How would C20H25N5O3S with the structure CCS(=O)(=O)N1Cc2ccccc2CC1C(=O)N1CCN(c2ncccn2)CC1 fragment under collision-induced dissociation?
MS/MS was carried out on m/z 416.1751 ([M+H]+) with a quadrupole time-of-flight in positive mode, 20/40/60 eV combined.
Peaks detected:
Mass	I
105.070	2
117.058	2
122.072	8
130.066	100
132.081	37
158.097	5
165.114	11
193.109	4
224.075	52
226.072	4
285.102	4
416.176	65
